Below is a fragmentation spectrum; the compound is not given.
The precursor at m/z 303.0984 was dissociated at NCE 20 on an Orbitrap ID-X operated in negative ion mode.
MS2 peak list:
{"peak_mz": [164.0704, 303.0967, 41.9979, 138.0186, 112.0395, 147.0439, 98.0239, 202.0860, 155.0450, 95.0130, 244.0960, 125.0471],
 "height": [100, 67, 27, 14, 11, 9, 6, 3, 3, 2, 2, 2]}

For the [M-H]- case the neutral comes to 303.0984 + 1.0073 = 304.1057 Da.
Of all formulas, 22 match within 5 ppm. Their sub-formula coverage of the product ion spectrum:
C13H18F2N2O2S -0.1 ppm, 100%
C15H16N2O5 -0.8 ppm, 100%
C10H17ClN6O3 +2.0 ppm, 99%
C9H17N6O4P +2.6 ppm, 99%
C12H17FN2O6 -4.6 ppm, 97%
Coverage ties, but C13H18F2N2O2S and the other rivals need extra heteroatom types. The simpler C15H16N2O5 is right (-0.8 ppm; RDBE 9).
Annotated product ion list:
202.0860 C12H12NO2-, loss of C3H3NO3
164.0704 C9H10NO2-, loss of C6H5NO3
147.0439 C9H7O2-, loss of C6H8N2O3
138.0186 C6H4NO3-, loss of C9H11NO2
112.0395 C5H6NO2-, loss of C10H9NO3
98.0239 C4H4NO2-, loss of C11H11NO3
41.9979 CNO-, loss of C14H15NO4; cyanate
Cleaved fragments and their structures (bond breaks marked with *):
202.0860 *CCC(=O)NC(Cc1ccccc1)C(*)=O
164.0704 *NC(Cc1ccccc1)C(=O)O
147.0439 *C(Cc1ccccc1)C(=O)O
138.0186 *C(=O)CCc1cc(=O)[nH]o1
This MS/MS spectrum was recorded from O=C(CCc1cc(=O)[nH]o1)NC(Cc1ccccc1)C(=O)O, which has the formula C15H16N2O5.
Which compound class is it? Organic acids and derivatives / Carboxylic acids and derivatives
